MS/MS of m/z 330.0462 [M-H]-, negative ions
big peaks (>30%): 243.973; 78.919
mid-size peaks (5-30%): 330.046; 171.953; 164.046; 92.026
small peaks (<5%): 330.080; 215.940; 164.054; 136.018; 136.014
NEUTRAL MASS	331.0532
FORMULA	C12H18BrN3O3
FRAGMENTS	243.973 C7H7BrN3O2-, 164.046 C7H6N3O2-, 78.919 Br-
SMILES	CCOC(=O)c1ncc(Br)c(NCC(C)(C)CO)n1
INSTRUMENT	Bruker timsTOF Pro 2
COLLISION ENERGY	40 eV
CCS	169.7
